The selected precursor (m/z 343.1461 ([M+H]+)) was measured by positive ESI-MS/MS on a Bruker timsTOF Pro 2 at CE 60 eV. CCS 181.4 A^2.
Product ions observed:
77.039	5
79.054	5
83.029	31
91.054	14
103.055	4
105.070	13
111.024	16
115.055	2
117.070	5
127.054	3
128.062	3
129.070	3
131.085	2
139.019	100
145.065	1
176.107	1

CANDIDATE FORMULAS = C12H19FN8OS (+0.5 ppm), C19H19FN2O3 (+2.5 ppm), C17H16F2N6 (-4.8 ppm), C14H25F2O5P (-5.7 ppm); 65 CHNOPSFCl formulas within 10 ppm
FORMULA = C19H19FN2O3
FRAGMENTS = 139.019 C7H4FO2+; 111.024 C6H4FO+; 105.070 C8H9+; 91.054 C7H7+; 83.029 C5H4F+
SMILES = CN1C(=O)CC(CNC(=O)c2ccc(O)cc2F)C1c1ccccc1
